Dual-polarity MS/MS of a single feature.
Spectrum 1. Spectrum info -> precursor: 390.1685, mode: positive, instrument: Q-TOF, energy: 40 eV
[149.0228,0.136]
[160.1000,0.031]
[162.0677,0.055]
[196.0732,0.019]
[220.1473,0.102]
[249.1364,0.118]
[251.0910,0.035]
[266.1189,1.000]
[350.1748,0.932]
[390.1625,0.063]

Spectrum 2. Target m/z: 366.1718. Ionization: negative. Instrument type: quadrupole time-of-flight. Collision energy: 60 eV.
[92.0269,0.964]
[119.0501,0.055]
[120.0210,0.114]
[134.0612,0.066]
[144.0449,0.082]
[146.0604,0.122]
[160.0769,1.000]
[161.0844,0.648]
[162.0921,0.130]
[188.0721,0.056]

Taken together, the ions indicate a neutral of 367.1793 from 390.1685 as [M+Na]+; 367.1791 from 366.1718 as [M-H]-.
Question: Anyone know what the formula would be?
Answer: C22H25NO4
Question: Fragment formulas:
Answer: from the [M-H]- precursor, 162.0921 C10H12NO-; 161.0844 C10H11NO-; 160.0769 C10H10NO-; 146.0604 C9H8NO-; 92.0269 C6H4O-
Question: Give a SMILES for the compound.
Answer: CC1CCN(C(=O)c2ccc(OC3CCOCC3)cc2)c2c(O)cccc21
Question: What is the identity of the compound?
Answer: 4-methyl-1-[4-(oxan-4-yloxy)benzoyl]-1,2,3,4-tetrahydroquinolin-8-ol
